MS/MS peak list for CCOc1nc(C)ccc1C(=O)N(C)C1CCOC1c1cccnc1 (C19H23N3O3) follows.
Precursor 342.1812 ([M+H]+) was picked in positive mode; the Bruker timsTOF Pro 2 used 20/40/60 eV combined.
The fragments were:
intense (over 30%)	136.040 [C7H6NO2+], 148.077 [C9H10NO+], 342.182 [C19H24N3O3+]
moderate (5 to 30%)	80.051 [C5H6N+], 108.045 [C6H6NO+], 131.050 [C9H7O+], 164.071 [C9H10NO2+], 176.108, 179.119 [C10H15N2O+], 207.150 [C12H19N2O+], 314.151 [C17H20N3O3+]
faint (up to 5%)	92.051 [C6H6N+], 110.061 [C6H8NO+], 121.066 [C8H9O+], 130.066 [C9H8N+], 161.109 [C10H13N2+]
